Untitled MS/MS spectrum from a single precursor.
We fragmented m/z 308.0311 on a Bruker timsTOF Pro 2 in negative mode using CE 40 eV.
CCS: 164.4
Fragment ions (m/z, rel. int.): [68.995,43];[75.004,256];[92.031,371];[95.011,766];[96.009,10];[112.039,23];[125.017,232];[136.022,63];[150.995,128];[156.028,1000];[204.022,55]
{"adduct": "[M-H]-", "formula": "C12H11ClF3NO3", "smiles": "O=C(O)CC(NC(=O)Cc1cccc(Cl)c1)C(F)(F)F"}
